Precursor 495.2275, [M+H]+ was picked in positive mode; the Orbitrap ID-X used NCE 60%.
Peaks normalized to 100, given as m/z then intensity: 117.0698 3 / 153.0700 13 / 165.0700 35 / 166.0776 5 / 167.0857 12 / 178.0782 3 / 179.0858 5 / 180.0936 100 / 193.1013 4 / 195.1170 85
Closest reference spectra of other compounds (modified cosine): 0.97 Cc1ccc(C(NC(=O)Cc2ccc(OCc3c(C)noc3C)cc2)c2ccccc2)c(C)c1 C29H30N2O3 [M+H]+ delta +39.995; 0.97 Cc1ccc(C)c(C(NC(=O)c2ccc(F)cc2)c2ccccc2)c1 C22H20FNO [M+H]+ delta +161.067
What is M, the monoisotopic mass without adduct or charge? 494.2206
Which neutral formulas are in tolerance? C28H34ClF3O2 (+0.6 ppm), C19H30F4N8OS (+0.6 ppm), C31H30N2O4 (-0.7 ppm), C25H39N2O2PS2 (+2.4 ppm); 137 CHNOPSFCl formulas within 5 ppm
Top-ranked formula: C31H30N2O4
Substructures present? amide, alcohol, benzene ring, furan
Which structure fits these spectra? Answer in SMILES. C(O)(c1cc2cc(CC(=O)NC(c3ccccc3)c3ccc(C)cc3C)ccc2o1)c1c(C)noc1C
